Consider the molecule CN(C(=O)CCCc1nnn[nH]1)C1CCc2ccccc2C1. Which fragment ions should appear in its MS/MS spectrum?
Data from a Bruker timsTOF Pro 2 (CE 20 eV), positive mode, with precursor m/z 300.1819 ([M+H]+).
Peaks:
131.0860 <1000>
162.1282 <776>
139.0618 <493>
300.1824 <323>
100.0764 <260>
230.1545 <259>
170.1042 <147>
111.0678 <31>
125.0719 <25>
91.0551 <21>
